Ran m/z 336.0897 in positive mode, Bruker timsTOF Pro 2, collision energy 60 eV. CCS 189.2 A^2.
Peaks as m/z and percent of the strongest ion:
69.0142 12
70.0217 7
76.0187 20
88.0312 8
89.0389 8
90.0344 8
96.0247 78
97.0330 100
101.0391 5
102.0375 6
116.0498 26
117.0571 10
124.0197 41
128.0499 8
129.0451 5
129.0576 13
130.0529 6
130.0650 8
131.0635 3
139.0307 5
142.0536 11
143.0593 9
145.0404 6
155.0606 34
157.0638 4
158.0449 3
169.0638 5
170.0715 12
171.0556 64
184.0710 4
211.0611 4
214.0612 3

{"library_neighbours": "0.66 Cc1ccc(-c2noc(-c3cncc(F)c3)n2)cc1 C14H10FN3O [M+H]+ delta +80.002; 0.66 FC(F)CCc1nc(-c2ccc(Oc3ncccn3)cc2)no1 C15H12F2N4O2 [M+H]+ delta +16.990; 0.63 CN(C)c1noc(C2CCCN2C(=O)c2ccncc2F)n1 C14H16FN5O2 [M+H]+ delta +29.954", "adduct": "[M+H]+", "formula": "C17H10FN5O2", "precursor_ion": "C17H11FN5O2+", "fragments": "129.0451 C8H5N2+, 97.0330 C5H4FN+, 96.0247 C5H3FN+, 76.0187 C5H2N+", "smiles": "Fc1cnccc1-c1nc(-c2ccc(Oc3ncccn3)cc2)no1"}
